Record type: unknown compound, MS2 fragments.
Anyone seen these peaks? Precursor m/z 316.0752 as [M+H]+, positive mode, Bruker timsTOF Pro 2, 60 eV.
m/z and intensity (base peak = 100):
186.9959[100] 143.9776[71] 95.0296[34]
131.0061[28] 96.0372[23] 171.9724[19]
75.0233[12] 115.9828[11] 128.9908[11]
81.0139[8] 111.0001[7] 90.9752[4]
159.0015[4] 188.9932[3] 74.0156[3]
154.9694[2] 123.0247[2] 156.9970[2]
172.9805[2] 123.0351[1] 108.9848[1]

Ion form [M+H]+; neutral M computed as 316.0752 - 1.0073 = 315.0679.
Mass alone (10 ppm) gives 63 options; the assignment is C14H15ClFNO4, error +1.8 ppm, RDBE 7.
Fragment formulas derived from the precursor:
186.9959 C8H5ClFO2+, loss of C6H11NO2
143.9776 C6H2ClFO+, loss of C8H14NO3
131.0061 C6H5ClF+, loss of C8H11NO4
96.0372 C6H5F+, loss of C8H11ClNO4
95.0296 C6H4F+, loss of C8H12ClNO4
Pretty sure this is (3S)-1-(2-chloro-6-fluoro-4-methoxybenzoyl)piperidine-3-carboxylic acid, C14H15ClFNO4, SMILES COc1cc(F)c(C(=O)N2CCCC(C(=O)O)C2)c(Cl)c1.
